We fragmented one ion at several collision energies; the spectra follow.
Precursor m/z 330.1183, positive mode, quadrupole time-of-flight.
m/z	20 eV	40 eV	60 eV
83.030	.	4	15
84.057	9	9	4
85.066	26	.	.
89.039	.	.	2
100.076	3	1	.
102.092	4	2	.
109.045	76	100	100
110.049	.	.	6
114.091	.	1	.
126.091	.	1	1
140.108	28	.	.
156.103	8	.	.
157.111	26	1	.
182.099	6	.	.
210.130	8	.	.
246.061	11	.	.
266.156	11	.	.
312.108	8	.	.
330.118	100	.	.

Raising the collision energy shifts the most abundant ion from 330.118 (C15H21FNO4S+) to 109.045 (C7H6F+).
Adduct:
[M+H]+
Annotate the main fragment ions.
246.061 C10H13FNO3S+, 157.111 C8H15NO2+, 140.108 C8H14NO+, 109.045 C7H6F+, 85.066 C5H9O+
Elemental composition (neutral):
C15H20FNO4S
Tentative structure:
CC(C(=O)NCC1CCCO1)S(=O)(=O)Cc1ccccc1F
